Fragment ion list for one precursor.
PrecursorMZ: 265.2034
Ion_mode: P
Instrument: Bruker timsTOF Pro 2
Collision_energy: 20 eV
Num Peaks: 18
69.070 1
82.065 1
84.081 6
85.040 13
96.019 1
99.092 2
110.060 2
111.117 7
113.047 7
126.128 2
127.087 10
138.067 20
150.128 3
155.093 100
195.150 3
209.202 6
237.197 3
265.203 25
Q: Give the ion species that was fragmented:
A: [M+H]+
Q: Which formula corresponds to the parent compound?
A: C14H24N4O
Q: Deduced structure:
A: CC(C)n1cc(C(=O)NC2CCCC(C)(C)C2)nn1
